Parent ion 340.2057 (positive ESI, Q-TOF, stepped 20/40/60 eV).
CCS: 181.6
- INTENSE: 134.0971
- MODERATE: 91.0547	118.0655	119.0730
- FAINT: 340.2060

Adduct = [M+H]+
Neutral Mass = 339.1980
Precursor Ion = C17H30N3O2S+
Fragments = 134.0971 C9H12N+, 119.0730 C8H9N+, 118.0655 C8H8N+, 91.0547 C7H7+
Diagnostic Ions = 91.0547 = benzyl/tropylium
Formula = C17H29N3O2S
Rdbe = 5
Groups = tertiary amine; aniline nitrogen; sulfonamide; benzene ring; piperidine
Smiles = CCCS(=O)(=O)NC1CCN(Cc2ccccc2N(C)C)CC1
